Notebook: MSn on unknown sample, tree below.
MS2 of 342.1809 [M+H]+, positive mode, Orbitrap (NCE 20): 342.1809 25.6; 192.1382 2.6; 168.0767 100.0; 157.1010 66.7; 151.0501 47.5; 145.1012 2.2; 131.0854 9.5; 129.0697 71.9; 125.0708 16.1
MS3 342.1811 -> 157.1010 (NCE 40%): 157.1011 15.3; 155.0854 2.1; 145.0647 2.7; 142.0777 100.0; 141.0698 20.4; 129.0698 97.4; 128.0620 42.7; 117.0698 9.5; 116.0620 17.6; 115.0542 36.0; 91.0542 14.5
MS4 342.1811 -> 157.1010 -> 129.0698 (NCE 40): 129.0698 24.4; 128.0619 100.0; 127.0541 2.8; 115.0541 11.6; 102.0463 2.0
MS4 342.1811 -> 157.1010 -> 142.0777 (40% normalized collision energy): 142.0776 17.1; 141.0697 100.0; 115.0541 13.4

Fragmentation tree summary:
C19H24N3O3+ -(C7H11N3O3)-> C12H13+ -(C2H4)-> C10H9+
C19H24N3O3+ -(C7H11N3O3)-> C12H13+ -(CH3)-> C11H10+
What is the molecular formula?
C19H23N3O3
What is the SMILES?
C1(CC(NC(=O)Nc2ccc(OC)nc2)c2ccccc2)CCOC1
